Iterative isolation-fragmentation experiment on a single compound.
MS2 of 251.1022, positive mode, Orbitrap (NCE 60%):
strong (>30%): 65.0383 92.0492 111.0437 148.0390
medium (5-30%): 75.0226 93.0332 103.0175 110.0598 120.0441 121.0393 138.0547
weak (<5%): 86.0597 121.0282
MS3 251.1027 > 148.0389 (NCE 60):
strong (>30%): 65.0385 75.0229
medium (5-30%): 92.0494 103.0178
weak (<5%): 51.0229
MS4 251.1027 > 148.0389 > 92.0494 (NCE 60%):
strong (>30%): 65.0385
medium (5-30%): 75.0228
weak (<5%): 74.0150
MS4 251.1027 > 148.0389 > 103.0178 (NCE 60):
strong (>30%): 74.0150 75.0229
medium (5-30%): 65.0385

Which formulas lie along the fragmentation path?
C12H15N2O4+ -(C4H9NO2)-> C8H6NO2+ -(C2O2)-> C6H6N+
C12H15N2O4+ -(C4H9NO2)-> C8H6NO2+ -(CH3NO)-> C7H3O+
1. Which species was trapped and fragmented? [M+H]+
2. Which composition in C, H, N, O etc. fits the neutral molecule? C12H14N2O4
3. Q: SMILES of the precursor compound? NC(=O)c1cccc(C(=O)NCCCC(=O)O)c1
